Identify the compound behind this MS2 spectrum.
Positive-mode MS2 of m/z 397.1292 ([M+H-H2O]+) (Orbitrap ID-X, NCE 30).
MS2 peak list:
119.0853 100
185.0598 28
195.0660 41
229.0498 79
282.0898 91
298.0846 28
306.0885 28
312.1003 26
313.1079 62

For [M+H-H2O]+ the neutral molecule weighs 397.1292 + 17.0033 = 414.1325.
Note: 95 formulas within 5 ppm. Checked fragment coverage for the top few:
C15H22N6O6S +0.8 ppm, 100%
C13H24F2N6O3S2 +1.3 ppm, 100%
C22H22O8 +2.5 ppm, 100%
Rather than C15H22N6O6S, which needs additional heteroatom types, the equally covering C22H22O8 is selected (+2.5 ppm, RDBE 12).
The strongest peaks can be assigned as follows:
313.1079 C18H17O5+, loss of C4H4O2
298.0846 C17H14O5+, loss of C5H7O2
282.0898 C17H14O4+, loss of C5H7O3
229.0498 C13H9O4+, loss of C9H12O3
195.0660 C10H11O4+, loss of C12H10O3
Structural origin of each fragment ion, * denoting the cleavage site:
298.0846 *c1cc2c(cc1C(*)c1cc(OC)c(OC)c(OC)c1)OCO2
229.0498 *C1c2cc3c(cc2C(*)C2C(=O)OCC12)OCO3
The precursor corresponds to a C22H22O8 species with structure COc1cc(C2c3cc4c(cc3C(O)C3COC(=O)C23)OCO4)cc(OC)c1OC.
Pathway, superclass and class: Shikimates and Phenylpropanoids / Lignans
Documented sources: Sinopodophyllum hexandrum, Podophyllum peltatum, Dysosma pleiantha and others
